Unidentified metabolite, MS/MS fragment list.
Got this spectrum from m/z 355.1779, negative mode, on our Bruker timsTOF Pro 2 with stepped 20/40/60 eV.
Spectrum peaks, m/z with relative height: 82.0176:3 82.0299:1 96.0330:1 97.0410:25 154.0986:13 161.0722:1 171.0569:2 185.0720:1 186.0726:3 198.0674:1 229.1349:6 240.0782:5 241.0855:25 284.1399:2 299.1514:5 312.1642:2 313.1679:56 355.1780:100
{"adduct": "[M-H]-", "formula": "C19H24N4O3", "smiles": "CCCCC(Nc1ccc2c(c1)CCC(=O)N2)C(=O)Nc1cc(C)on1"}
